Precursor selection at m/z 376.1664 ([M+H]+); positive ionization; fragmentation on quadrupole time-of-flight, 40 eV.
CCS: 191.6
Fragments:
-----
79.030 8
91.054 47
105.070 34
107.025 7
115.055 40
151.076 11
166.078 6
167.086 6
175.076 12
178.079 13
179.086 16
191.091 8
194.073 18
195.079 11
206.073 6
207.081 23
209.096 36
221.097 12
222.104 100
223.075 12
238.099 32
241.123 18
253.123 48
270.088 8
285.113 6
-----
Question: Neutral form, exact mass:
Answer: 375.1583
Question: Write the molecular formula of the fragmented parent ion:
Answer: C22H22N3O3+
Question: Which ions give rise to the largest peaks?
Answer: 253.123 C17H17O2+; 238.099 C14H12N3O+; 222.104 C14H12N3+; 209.096 C15H13O+; 207.081 C15H11O+; 115.055 C9H7+; 105.070 C8H9+; 91.054 C7H7+
Question: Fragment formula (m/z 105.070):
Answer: C8H9+
Question: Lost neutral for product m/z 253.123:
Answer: C5H5N3O
Question: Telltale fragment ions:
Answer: 91.054 = benzyl/tropylium
Question: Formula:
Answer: C22H21N3O3
Question: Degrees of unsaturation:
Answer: 14
Question: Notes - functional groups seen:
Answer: amide; methoxy; benzene ring
Question: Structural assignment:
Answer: COc1cc2c(cc1OC)C(c1ccccc1)N(C(=O)c1cnccn1)CC2
